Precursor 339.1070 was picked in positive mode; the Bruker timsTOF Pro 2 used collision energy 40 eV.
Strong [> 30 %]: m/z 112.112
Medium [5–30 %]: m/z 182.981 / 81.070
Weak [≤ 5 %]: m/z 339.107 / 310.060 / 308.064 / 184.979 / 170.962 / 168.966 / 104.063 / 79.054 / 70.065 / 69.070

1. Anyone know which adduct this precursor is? [M+H]+
2. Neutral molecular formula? C16H23BrN2O
3. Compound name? 3-(4-bromophenyl)-N-(1,2-dimethylpiperidin-4-yl)propanamide
4. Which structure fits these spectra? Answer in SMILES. CC1CC(NC(=O)CCc2ccc(Br)cc2)CCN1C
